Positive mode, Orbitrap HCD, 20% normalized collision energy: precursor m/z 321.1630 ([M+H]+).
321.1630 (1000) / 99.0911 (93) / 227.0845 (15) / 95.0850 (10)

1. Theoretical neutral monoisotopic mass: 320.1558
2. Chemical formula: C17H24N2O2S
3. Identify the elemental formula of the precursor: C17H25N2O2S+
4. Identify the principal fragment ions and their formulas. 99.0911 C5H11N2+
5. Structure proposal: O=S(=O)(c1ccccc1)N1CCN(CC2CC=CCC2)CC1
